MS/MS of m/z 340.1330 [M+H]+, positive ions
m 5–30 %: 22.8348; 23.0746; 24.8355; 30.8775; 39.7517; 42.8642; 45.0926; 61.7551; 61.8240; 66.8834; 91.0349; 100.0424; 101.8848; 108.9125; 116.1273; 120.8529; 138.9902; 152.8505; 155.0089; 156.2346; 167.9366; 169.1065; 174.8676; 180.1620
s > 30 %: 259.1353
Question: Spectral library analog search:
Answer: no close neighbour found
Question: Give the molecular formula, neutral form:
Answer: C15H21N3O4S
Question: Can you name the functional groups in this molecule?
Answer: methoxy, sulfonamide, benzene ring
Question: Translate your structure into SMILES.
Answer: COc1c(C)cc(S(=O)(=O)Nc2nnc(C(C)(C)C)o2)cc1C
Question: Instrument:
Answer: Bruker timsTOF Pro 2
Question: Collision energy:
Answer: 40 eV
Question: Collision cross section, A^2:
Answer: 266.1
